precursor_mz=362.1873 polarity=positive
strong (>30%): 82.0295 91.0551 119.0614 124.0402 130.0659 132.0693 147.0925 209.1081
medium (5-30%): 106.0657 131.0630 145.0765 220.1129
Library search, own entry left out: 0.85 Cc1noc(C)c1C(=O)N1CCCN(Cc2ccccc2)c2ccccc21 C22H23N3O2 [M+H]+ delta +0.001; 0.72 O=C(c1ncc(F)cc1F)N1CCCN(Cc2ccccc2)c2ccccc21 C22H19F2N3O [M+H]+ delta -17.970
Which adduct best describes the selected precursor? [M+H]+
Candidate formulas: C17H26F3N3S (+0.2 ppm), C22H23N3O2 (+2.8 ppm), C14H27F4N3OS (-3.0 ppm), C12H29FN3O6P (+6.2 ppm), C19H27N3O2S (-6.6 ppm); 57 CHNOPSFCl formulas within 10 ppm
Which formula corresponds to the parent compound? C22H23N3O2
Key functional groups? amide; aniline nitrogen; benzene ring
Structure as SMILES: Cc1nc(C(=O)N2CCCN(Cc3ccccc3)c3ccccc32)c(C)o1
What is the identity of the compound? 1-benzyl-5-(2,5-dimethyl-1,3-oxazole-4-carbonyl)-2,3,4,5-tetrahydro-1H-1,5-benzodiazepine
Instrument: Bruker timsTOF Pro 2
CE: 60 eV
CCS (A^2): 181.4
